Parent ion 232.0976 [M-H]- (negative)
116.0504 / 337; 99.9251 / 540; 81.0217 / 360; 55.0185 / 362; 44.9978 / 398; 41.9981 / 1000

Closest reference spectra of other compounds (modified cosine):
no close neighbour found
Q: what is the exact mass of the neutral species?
233.1052
Formulas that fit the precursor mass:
C11H17F2NS (-0.4 ppm), C13H15NO3 (-1.4 ppm), C8H15F4NO2 (+4.2 ppm), C6H15N7OS (-4.3 ppm); 6 CHNOPSFCl formulas within 5 ppm
Formula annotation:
C13H15NO3
For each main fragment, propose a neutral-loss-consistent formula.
116.0504 C8H6N-, 81.0217 C4H3NO-, 55.0185 C3H3O-, 44.9978 CHO2-, 41.9981 CNO-
Are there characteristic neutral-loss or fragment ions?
41.9981 = cyanate
Tentative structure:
Cc1ccc(CN2CC(C(=O)O)CC2=O)cc1
Instrument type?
Orbitrap ID-X
Which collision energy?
60% (normalized)
